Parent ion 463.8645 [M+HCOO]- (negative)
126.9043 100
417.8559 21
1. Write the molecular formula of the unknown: C12H7I2N
2. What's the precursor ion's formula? C13H8I2NO2-
3. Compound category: Organoheterocyclic compounds > Indoles and derivatives
4. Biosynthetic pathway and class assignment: Alkaloids > Tryptophan alkaloids > Carbazole alkaloids
5. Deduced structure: Ic1ccc2[nH]c3ccc(I)cc3c2c1
6. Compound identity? 3,6-Diiodo-9H-carbazole
7. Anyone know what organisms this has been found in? Kyrtuthrix maculans
8. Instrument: Orbitrap ID-X
9. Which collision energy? stepped or merged NCE 20/45/60
